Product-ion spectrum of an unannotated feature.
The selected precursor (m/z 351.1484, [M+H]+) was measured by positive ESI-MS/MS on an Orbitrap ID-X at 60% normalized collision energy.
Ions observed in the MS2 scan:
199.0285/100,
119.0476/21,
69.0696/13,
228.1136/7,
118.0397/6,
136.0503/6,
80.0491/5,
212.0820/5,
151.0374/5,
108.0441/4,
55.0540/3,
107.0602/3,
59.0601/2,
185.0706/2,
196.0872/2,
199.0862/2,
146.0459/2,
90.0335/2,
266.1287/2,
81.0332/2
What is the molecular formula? C16H22N4O3S. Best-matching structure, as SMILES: CC1(C)CCCCC1CC(=O)NS(=O)(=O)c1ccc2n[nH]nc2c1.
